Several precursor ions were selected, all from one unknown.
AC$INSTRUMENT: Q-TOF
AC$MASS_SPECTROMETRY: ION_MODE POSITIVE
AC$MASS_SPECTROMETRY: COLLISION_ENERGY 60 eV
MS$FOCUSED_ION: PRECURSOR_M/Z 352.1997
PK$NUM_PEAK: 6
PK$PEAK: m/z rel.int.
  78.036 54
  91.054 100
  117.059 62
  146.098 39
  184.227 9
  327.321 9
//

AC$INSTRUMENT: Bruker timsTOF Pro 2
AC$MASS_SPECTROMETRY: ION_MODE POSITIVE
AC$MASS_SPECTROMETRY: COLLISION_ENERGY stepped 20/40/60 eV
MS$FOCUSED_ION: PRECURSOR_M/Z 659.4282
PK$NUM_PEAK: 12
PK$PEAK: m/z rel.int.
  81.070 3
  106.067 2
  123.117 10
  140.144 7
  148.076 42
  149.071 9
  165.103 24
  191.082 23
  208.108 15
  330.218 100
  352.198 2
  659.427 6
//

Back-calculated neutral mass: 329.2105 from 352.1997 as [M+Na]+; 329.2105 from 659.4282 as [2M+H]+.
Which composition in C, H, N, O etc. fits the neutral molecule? C19H27N3O2
Major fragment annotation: from the [M+Na]+ precursor, 146.098 C10H12N+; 117.059 C8H7N+; 91.054 C7H7+; 78.036 C5H4N+
Structure, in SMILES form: CC(=O)Nc1cccc(CNC(=O)NC(C)C2CC3CCC2C3)c1
